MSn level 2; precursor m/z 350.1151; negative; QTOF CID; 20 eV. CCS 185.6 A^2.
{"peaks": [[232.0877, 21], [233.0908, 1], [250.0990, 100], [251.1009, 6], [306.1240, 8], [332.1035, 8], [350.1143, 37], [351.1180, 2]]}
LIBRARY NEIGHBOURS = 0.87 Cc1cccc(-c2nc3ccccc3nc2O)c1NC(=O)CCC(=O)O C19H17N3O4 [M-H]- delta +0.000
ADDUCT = [M-H]-
CANDIDATE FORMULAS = C19H17N3O4 (+1.3 ppm), C11H18F5N3O4 (+1.8 ppm), C16H21ClF3NO2 (+3.1 ppm), C22H16F3N (-3.2 ppm); 76 CHNOPSFCl formulas within 10 ppm
FORMULA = C19H17N3O4
PRECURSOR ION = C19H16N3O4-
NEUTRAL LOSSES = H2O (water) to 332.1035, CO2 (carbon dioxide) to 306.1240
SMILES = c1cccc2nc(O)c(-c3ccc(C)cc3NC(=O)CCC(=O)O)nc12
